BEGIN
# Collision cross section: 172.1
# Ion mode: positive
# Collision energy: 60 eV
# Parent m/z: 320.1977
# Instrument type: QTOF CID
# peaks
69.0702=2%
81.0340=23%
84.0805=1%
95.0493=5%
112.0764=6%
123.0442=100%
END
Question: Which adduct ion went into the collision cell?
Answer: [M+H]+
Question: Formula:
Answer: C17H25N3O3
Question: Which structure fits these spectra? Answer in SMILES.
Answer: Cc1cc(C(=O)N2CCN(C(=O)N3CCCCC3)CC2)c(C)o1
Question: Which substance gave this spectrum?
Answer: 1-(2,5-dimethylfuran-3-carbonyl)-4-(piperidine-1-carbonyl)piperazine
